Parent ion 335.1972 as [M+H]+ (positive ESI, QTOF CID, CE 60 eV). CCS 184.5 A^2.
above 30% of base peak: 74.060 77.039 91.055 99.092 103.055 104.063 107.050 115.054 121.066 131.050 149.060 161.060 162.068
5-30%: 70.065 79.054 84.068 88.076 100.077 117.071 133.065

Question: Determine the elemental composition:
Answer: C18H26N2O4
Question: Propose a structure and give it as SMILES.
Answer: CC=Cc1ccc(OCC(=O)N2CCN(CCO)CC2)c(OC)c1
